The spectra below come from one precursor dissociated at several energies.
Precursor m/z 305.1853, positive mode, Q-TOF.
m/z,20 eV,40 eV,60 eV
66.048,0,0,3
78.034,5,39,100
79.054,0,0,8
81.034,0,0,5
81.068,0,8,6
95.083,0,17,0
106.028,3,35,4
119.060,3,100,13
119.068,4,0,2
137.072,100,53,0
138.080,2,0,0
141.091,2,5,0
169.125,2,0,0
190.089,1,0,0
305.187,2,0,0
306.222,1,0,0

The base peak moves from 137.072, C7H9N2O+, at the lowest energy to 78.034, C5H4N+, at the highest.
Q: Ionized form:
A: [M+H]+
Q: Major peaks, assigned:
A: 137.072 C7H9N2O+, 119.060 C7H7N2+, 106.028 C6H4NO+, 78.034 C5H4N+
Q: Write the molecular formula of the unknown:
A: C17H24N2O3
Q: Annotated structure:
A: CCOC(=O)CC1(N(C)C(=O)c2ccccn2)CCCCC1
